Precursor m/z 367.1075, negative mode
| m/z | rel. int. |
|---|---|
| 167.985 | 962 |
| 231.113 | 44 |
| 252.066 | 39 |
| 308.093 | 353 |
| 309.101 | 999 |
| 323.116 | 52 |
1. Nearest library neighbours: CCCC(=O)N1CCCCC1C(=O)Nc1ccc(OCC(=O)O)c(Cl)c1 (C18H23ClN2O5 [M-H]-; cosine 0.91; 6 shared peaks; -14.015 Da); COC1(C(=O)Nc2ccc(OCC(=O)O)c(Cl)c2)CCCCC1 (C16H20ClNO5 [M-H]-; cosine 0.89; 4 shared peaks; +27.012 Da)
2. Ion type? [M-H]-
3. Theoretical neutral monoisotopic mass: 368.1139
4. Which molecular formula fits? C17H21ClN2O5
5. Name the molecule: 2-[2-chloro-4-(1-propanoylpiperidine-2-amido)phenoxy]acetic acid
6. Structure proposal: CCC(=O)N1CCCCC1C(=O)Nc1ccc(OCC(=O)O)c(Cl)c1
7. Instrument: Orbitrap ID-X
8. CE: 30% (normalized)
